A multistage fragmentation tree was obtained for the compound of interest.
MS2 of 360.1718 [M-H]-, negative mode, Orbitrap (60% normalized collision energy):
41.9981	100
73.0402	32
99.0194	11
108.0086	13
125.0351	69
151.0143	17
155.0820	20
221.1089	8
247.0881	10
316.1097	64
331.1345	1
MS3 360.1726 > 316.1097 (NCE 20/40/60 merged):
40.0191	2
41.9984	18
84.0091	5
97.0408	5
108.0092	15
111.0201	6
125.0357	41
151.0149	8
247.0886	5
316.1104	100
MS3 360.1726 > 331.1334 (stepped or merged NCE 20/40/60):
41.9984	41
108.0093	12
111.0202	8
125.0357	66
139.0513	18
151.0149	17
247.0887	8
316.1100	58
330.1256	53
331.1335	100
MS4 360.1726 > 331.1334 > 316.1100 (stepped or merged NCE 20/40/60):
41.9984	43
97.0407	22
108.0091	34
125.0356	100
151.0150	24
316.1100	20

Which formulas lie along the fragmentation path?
C19H23FN3O3- -(C2H5)-> C17H18FN3O3- -(CH3)-> C16H15FN3O3-
Provide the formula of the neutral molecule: C19H24FN3O3
Identify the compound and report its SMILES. CCC1(CC)NC(=O)N(CC(=O)NC2CCCc3ccc(F)cc32)C1=O
